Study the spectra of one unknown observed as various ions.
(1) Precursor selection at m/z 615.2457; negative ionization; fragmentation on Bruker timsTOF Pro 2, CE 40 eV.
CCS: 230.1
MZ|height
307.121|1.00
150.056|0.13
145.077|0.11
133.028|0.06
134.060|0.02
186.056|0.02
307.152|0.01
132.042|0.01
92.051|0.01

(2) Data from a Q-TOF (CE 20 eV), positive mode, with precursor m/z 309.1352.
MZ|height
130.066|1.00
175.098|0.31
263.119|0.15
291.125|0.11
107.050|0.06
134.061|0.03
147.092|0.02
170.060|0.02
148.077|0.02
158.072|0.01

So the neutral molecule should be 308.1265 from 615.2457 as [2M-H]-; 308.1279 from 309.1352 as [M+H]+.
1. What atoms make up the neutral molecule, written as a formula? C17H16N4O2
2. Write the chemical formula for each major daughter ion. from the [2M-H]- precursor, 307.121 C17H15N4O2-, 150.056 C8H8NO2-
3. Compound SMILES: O=C(Cc1ccccc1O)NCc1cn(-c2ccccc2)nn1
